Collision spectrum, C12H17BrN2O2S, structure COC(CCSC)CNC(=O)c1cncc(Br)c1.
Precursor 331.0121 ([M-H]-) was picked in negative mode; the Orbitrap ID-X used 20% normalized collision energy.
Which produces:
46.9955:61 78.9181:100 155.9442:41 198.9500:5 250.9808:8 283.0067:70 298.9835:4 331.0098:40
